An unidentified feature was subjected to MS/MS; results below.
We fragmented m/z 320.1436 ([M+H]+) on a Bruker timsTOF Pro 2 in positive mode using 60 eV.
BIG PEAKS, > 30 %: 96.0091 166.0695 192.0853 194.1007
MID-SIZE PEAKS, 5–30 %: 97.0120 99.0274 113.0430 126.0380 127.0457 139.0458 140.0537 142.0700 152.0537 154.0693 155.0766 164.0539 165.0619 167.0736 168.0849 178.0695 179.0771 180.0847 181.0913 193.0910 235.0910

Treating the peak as [M+H]+ leaves a neutral of 320.1436 - 1.0073 = 319.1363 Da.
Considering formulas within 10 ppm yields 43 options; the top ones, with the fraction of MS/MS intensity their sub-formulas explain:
C13H22FN3O3S -0.8 ppm, 96%
C8H23ClFN7OS +1.8 ppm, 87%
C14H26NO3PS -2.4 ppm, 94%
C16H21N3O2S +2.7 ppm, 97%
Assigned: C16H21N3O2S; ppm error +2.7; rings + double bonds 8.
Explaining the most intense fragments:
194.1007 C11H16NS+, loss of C5H6N2O2
192.0853 C11H14NS+, loss of C5H8N2O2
178.0695 C10H12NS+, loss of C6H10N2O2
166.0695 C9H12NS+, loss of C7H10N2O2
96.0091 C4H2NO2+, loss of C12H20N2S
Fragment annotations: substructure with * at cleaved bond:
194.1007 *CCCC(*)c1nc(C(C)(C)C)cs1
192.0853 *CCCC(*)c1nc(C(C)(C)C)cs1
178.0695 *CCC(*)c1nc(C(C)(C)C)cs1
166.0695 *CC(*)c1nc(C(C)(C)C)cs1
Conclusion: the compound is CC(C)(C)c1csc(C2CCCCN2C(=O)c2ccon2)n1, formula C16H21N3O2S.
